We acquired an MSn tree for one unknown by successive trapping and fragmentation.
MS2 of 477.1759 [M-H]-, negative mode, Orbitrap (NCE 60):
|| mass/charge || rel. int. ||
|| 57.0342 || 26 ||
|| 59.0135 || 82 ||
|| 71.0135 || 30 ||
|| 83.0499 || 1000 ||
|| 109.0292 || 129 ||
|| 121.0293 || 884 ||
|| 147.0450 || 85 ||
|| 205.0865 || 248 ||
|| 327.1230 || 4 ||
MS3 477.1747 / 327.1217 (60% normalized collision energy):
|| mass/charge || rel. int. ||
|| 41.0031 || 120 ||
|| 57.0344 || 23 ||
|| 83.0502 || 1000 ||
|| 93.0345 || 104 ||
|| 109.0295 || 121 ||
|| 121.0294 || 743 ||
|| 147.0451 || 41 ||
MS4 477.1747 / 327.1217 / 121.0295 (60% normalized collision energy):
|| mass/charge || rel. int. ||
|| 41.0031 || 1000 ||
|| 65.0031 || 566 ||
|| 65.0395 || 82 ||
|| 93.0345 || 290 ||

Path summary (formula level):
C24H29O10-, minus C5H10O5 gives C19H19O5-, minus C12H14O3 gives C7H5O2-
FORMULA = C24H30O10
CLASS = Linear diarylheptanoids
NAME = Oregonin
SMILES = O=C(CCc1ccc(O)c(O)c1)CC(CCc1ccc(O)c(O)c1)OC1OCC(O)C(O)C1O
